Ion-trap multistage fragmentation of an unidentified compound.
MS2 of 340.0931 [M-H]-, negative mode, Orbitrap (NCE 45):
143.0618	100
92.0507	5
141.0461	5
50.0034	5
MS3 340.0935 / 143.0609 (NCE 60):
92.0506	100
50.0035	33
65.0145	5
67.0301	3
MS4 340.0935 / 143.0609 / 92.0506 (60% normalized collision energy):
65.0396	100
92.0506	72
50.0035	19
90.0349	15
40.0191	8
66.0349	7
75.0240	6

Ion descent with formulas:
C15H16F2N3O2S-, minus C6H9F2NO2S gives C9H7N2-, minus C3HN gives C6H6N-
Question: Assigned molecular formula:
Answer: C15H17F2N3O2S
Question: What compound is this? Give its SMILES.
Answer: O=S(=O)(NC1CCC(F)(F)CC1)c1cnn(-c2ccccc2)c1
